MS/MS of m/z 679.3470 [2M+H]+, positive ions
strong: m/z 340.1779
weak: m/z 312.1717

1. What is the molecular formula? C18H21N5O2
2. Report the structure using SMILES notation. O=C(c1ccccc1)N1CCC2(CCN(C(=O)c3c[nH]nn3)CC2)C1
3. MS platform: Bruker timsTOF Pro 2
4. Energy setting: 20 eV
5. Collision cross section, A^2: 255.0
